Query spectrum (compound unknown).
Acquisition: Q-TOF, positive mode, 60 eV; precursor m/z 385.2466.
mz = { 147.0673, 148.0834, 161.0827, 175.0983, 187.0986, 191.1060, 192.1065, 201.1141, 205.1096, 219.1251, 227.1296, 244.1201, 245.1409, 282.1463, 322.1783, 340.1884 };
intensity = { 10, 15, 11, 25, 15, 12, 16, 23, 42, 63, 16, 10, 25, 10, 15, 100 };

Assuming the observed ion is [M+H]+, M is 385.2466 - 1.0073 = 384.2393 Da.
Elemental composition C19H28N8O (+1.9 ppm, RDBE 10), picked from 45 formulas within 10 ppm.
So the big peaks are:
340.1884 C17H22N7O+, loss of dimethylamine or ethylamine (C2H7N)
322.1783 C17H20N7+, loss of C2H9NO
245.1409 C13H17N4O+, loss of C6H12N4
227.1296 C13H15N4+, loss of C6H14N4O
219.1251 C11H15N4O+, loss of C8H14N4
205.1096 C10H13N4O+, loss of C9H16N4
201.1141 C11H13N4+, loss of C8H16N4O
187.0986 C10H11N4+, loss of C9H18N4O
175.0983 C9H11N4+, loss of C10H18N4O
Identified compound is (3R,5R)-5-[(dimethylamino)methyl]-1-{6-[4-(pyridazin-4-yl)piperazin-1-yl]pyrimidin-4-yl}pyrrolidin-3-ol; C19H28N8O; CN(C)CC1CC(O)CN1c1cc(N2CCN(c3ccnnc3)CC2)ncn1
No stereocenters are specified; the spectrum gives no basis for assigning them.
